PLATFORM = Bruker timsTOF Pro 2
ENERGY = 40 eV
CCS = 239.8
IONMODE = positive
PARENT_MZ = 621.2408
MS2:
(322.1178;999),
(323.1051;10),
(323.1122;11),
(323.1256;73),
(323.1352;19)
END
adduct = [2M+Na]+
formula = C16H17N3O3
precursor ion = C32H34N6NaO6+
